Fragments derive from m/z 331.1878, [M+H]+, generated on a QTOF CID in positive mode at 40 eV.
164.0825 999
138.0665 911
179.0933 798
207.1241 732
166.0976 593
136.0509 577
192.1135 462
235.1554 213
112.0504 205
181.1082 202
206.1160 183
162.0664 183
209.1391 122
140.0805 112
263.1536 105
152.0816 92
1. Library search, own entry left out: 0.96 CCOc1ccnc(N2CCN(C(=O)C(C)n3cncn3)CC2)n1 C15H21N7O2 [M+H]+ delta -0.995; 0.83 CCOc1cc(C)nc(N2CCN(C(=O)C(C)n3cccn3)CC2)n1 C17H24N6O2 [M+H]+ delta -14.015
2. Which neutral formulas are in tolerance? C16H22N6O2 (+0.3 ppm), C12H27FN2O7 (+0.9 ppm), C15H26F4O3 (-3.9 ppm), C14H27N4O3P (-4.7 ppm); 35 CHNOPSFCl formulas within 10 ppm
3. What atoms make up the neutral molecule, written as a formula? C16H22N6O2
4. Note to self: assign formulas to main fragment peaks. 207.1241 C10H15N4O+, 179.0933 C8H11N4O+, 166.0976 C8H12N3O+, 164.0825 C8H10N3O+, 138.0665 C6H8N3O+
5. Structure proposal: CCOc1ccnc(N2CCN(C(=O)C(C)n3ccnc3)CC2)n1
